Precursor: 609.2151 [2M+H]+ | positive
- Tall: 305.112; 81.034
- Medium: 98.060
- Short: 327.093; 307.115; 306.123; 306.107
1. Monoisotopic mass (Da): 304.1035
2. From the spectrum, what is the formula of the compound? C13H15F3N2O3
3. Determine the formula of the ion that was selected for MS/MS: C26H31F6N4O6+
4. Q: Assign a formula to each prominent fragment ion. 98.060 C5H8NO+; 81.034 C5H5O+
5. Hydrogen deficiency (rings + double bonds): 6
6. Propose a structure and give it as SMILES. CN1C(=O)CCC1C(=O)N(Cc1ccco1)CC(F)(F)F
7. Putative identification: N-[(furan-2-yl)methyl]-1-methyl-5-oxo-N-(2,2,2-trifluoroethyl)pyrrolidine-2-carboxamide
8. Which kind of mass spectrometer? Bruker timsTOF Pro 2
9. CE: 40 eV
10. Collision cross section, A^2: 238.6
